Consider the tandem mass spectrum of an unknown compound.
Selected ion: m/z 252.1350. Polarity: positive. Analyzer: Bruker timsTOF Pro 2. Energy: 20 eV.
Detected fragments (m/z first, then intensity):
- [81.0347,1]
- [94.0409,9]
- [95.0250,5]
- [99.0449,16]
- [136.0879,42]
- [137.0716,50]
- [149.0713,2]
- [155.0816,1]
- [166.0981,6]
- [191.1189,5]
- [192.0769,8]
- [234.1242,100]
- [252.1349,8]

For [M+H]+ the neutral molecule weighs 252.1350 - 1.0073 = 251.1277.
Accurate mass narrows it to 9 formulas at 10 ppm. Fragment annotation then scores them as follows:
C9H18FN3O4 -1.6 ppm, 52%
C12H17N3O3 +2.9 ppm, 100%
C10H22NO4P -3.7 ppm, 72%
C7H18ClN7O +6.3 ppm, 48%
Going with C12H17N3O3 here - most fragments fit it, +2.9 ppm off, RDBE 6.
Fragment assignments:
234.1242 C12H16N3O2+, loss of water (H2O)
192.0769 C9H10N3O2+, loss of C3H8O
191.1189 C11H15N2O+, loss of CH3NO2
166.0981 C8H12N3O+, loss of C4H6O2
137.0716 C7H9N2O+, loss of C5H9NO2
136.0879 C7H10N3+, loss of C5H8O3
99.0449 C5H7O2+, loss of C7H11N3O
95.0250 C4H3N2O+, loss of C8H15NO2
94.0409 C4H4N3+, loss of C8H14O3
Substructure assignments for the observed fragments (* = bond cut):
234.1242 *C(=O)C1(CNC(=O)c2ccn(C(C)C)n2)CC1
192.0769 *C(=O)C1(CNC(=O)c2ccn(*)n2)CC1
166.0981 *CNC(=O)c1ccn(C(C)C)n1
137.0716 *C(=O)c1ccn(C(C)C)n1
Correct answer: C(=O)(O)C1(CNC(=O)c2ccn(C(C)C)n2)CC1 with formula C12H17N3O3
